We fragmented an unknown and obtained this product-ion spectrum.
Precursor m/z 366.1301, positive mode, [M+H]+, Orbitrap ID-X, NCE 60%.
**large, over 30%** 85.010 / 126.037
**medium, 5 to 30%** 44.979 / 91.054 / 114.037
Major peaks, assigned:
126.037 C6H8NS+; 114.037 C5H8NS+; 91.054 C7H7+
Precursor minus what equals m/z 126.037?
C11H16N2O2S
Which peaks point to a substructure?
91.054 = benzyl/tropylium
MolecularFormula:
C17H23N3O2S2
Double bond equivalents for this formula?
8
functional_groups:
tertiary amine; sulfonamide; benzene ring; thiazole
Proposed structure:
Cc1nc(C)sc1CN(C)C1CN(S(=O)(=O)Cc2ccccc2)C1
